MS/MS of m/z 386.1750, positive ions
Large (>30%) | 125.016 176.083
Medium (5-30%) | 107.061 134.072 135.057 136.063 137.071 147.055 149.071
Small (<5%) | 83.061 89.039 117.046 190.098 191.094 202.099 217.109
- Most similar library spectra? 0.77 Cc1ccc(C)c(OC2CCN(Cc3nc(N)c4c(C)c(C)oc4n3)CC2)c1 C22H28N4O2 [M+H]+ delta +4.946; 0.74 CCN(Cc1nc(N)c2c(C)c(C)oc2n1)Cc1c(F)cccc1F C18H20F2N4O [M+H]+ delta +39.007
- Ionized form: [M+H]+
- Neutral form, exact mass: 385.1669
- Formulas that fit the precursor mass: C25H23NO3 (-0.2 ppm), C16H25FN5O3P (-0.5 ppm), C20H24ClN5O (+2.0 ppm); 82 CHNOPSFCl formulas within 10 ppm
- Best-fit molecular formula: C20H24ClN5O
- Label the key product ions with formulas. 190.098 C10H12N3O+, 149.071 C8H9N2O+, 147.055 C8H7N2O+, 125.016 C7H6Cl+, 89.039 C7H5+
- Please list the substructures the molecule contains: tertiary amine; benzene ring; piperazine; furan; pyrimidine; aryl chloride
- Identify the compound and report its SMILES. Cc1oc2nc(CN3CCN(Cc4ccc(Cl)cc4)CC3)nc(N)c2c1C
- Identity: 2-({4-[(4-chlorophenyl)methyl]piperazin-1-yl}methyl)-5,6-dimethylfuro[2,3-d]pyrimidin-4-amine
- Instrument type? Bruker timsTOF Pro 2
- Energy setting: 60 eV
- Collision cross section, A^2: 202.6
